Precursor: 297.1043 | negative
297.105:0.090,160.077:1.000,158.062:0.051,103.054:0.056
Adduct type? [M-H]-
Anyone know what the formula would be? C17H15FN2O2
Product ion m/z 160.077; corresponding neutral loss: C7H4FNO
Identify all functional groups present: amide, lactam, benzene ring, aryl fluoride
Resolved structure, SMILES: CN1CC(C(=O)Nc2ccc(F)cc2)c2ccccc2C1=O
Q: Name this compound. N-(4-fluorophenyl)-2-methyl-1-oxo-1,2,3,4-tetrahydroisoquinoline-4-carboxamide
Instrument: Bruker timsTOF Pro 2
Collision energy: 20 eV
CCS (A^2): 192.7
